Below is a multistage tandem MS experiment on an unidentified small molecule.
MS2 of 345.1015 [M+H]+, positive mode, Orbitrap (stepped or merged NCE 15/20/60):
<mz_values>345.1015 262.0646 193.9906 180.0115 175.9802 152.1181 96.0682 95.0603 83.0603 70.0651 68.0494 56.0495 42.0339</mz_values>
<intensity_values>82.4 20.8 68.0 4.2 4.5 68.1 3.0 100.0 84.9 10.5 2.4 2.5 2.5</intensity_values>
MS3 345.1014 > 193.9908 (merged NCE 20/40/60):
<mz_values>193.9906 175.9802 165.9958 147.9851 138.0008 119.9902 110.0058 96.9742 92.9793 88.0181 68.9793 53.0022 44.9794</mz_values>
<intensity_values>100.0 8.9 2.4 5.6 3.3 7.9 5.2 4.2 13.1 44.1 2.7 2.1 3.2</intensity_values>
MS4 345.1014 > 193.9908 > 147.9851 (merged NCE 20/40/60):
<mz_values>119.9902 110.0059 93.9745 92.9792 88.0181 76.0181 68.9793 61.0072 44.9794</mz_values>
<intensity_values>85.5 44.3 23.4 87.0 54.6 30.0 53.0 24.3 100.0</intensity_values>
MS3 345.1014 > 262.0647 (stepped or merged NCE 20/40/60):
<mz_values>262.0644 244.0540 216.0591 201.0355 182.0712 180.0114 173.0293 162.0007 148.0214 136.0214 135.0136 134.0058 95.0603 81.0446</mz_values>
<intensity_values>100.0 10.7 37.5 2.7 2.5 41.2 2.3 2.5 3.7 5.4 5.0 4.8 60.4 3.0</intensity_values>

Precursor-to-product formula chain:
C16H17N4O3S+ -(C8H13N3)-> C8H4NO3S+ -(CH2O2)-> C7H2NOS+
- Proposed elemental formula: C16H16N4O3S
- Give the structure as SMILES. Cn1nccc1CN(C(=O)c1cc2scc(C(=O)O)c2[nH]1)C1CC1
